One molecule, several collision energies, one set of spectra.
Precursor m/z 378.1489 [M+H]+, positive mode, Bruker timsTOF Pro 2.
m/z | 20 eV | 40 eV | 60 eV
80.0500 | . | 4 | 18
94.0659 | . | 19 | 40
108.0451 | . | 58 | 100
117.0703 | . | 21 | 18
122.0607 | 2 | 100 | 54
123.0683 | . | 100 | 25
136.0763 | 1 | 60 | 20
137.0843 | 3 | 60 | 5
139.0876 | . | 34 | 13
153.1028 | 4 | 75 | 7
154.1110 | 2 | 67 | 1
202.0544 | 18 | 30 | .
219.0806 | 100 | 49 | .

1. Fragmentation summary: 202.0544 C8H12NO3S+; 154.1110 C8H14N2O+; 153.1028 C8H13N2O+; 139.0876 C7H11N2O+; 137.0843 C8H11NO+; 136.0763 C8H10NO+; 123.0683 C7H9NO+; 122.0607 C7H8NO+
2. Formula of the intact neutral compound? C18H23N3O4S
3. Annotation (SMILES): CNC(=O)C1CCS(=O)(=O)C12CN(C(=O)NC1Cc3ccccc3C1)C2
